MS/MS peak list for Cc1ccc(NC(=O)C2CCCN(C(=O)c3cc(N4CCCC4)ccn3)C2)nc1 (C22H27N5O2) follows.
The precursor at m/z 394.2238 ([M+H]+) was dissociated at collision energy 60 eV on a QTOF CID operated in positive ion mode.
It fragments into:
  92.0496:4 [C6H6N+]
  105.0450:3 [C6H5N2+]
  118.0652:2 [C8H8N+]
  119.0604:4 [C7H7N2+]
  120.0812:7
  121.0779:4 [C7H9N2+]
  130.0652:5 [C9H8N+]
  132.0686:4 [C8H8N2+]
  145.0763:2 [C9H9N2+]
  147.0920:100 [C9H11N2+]
  165.1033:2 [C9H13N2O+]
  174.1035:2 [C10H12N3+]
  175.0862:4 [C10H11N2O+]
CCS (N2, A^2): 204.3
